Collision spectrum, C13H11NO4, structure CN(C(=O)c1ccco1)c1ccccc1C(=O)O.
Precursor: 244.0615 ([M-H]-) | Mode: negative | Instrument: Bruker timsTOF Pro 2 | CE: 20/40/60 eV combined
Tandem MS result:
m/z=185.048; intensity=1.00 / m/z=182.061; intensity=0.82 / m/z=200.072; intensity=0.61 / m/z=158.061; intensity=0.39 / m/z=157.053; intensity=0.20 / m/z=143.050; intensity=0.11 / m/z=184.040; intensity=0.10 / m/z=172.077; intensity=0.09 / m/z=115.042; intensity=0.08 / m/z=181.053; intensity=0.06 / m/z=111.009; intensity=0.05 / m/z=154.066; intensity=0.04 / m/z=106.066; intensity=0.02 / m/z=120.045; intensity=0.02 / m/z=144.045; intensity=0.02 / m/z=198.056; intensity=0.02 / m/z=244.062; intensity=0.02 / m/z=170.061; intensity=0.02 / m/z=92.998; intensity=0.02
